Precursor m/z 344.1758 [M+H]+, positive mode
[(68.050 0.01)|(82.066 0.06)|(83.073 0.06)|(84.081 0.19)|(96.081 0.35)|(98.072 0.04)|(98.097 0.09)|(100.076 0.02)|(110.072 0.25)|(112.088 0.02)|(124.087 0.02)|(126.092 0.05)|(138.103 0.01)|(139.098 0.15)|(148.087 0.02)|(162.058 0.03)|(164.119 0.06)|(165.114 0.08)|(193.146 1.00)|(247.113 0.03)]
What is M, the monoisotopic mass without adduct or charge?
343.1678
Formula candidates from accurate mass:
C14H25N5O3S (+2.1 ppm), C11H23F2N5O5 (+5.2 ppm), C14H28ClF2N3S (+7.2 ppm); 45 CHNOPSFCl formulas within 10 ppm
Give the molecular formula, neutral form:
C14H25N5O3S
Annotate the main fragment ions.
193.146 C10H17N4+, 110.072 C5H8N3+, 96.081 C6H10N+
Candidate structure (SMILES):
CCc1nc(CN2CCCC(S(=O)(=O)N3CCOCC3)C2)n[nH]1
Instrument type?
Bruker timsTOF Pro 2
Collision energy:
40 eV
CCS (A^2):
179.1
